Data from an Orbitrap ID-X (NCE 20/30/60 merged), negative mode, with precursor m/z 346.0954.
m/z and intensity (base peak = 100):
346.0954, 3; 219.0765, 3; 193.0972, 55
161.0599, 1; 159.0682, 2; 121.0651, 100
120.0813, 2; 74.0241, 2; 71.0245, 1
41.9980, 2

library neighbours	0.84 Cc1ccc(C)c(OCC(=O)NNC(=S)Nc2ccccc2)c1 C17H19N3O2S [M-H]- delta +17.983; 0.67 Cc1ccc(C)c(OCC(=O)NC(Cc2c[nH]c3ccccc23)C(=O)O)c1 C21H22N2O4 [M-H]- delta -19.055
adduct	[M-H]-
candidate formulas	C13H16F3N5OS (-0.3 ppm), C11H18F4N3O3P (+1.4 ppm), C17H18ClN3O3 (-2.9 ppm), C10H14F5N5O3 (+2.9 ppm), C10H18ClN9OS (-4.8 ppm); 40 CHNOPSFCl formulas within 5 ppm
formula	C17H18ClN3O3
smiles	Cc1cccc(OCC(=O)NNC(=O)Nc2cccc(Cl)c2)c1C
name	N-(3-chlorophenyl)-2-[(2,3-dimethylphenoxy)acetyl]hydrazinecarboxamide
